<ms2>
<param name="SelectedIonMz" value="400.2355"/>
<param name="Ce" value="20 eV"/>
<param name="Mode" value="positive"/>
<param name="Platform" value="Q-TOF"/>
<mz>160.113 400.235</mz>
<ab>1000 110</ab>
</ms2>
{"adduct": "[M+H]+", "formula": "C21H29N5O3", "fragments": "160.113 C11H14N+", "smiles": "CCOC(=O)c1cnn(C)c1NC(=O)CN(C)C1CCCN(c2ccccc2)C1"}
